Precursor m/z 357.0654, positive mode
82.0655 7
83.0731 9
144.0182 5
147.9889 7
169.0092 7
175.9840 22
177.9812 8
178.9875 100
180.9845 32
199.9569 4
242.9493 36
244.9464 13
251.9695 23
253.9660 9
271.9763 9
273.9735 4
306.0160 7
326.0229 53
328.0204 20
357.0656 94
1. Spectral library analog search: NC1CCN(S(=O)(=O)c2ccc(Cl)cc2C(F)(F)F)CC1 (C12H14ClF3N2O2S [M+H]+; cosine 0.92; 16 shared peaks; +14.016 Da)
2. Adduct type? [M+H]+
3. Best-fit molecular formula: C13H16ClF3N2O2S
4. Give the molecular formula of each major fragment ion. 326.0229 C12H12ClF3NO2S+, 242.9493 C7H3ClF3O2S+, 178.9875 C7H3ClF3+
5. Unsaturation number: 5
6. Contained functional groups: secondary amine, sulfonamide, benzene ring, piperidine, trifluoromethyl, aryl chloride
7. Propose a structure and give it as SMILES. CNC1CCCN(S(=O)(=O)c2ccc(Cl)cc2C(F)(F)F)C1
8. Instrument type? Bruker timsTOF Pro 2
9. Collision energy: stepped 20/40/60 eV
10. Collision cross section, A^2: 170.8
